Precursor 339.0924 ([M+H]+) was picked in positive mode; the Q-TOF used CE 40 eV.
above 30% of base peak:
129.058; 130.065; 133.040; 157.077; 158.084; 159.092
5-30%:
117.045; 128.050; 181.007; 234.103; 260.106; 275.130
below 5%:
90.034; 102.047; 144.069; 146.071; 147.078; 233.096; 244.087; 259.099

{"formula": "C17H14N4O2S", "smiles": "CN(c1ccc2ccccc2n1)S(=O)(=O)c1c[nH]c2ncccc12"}
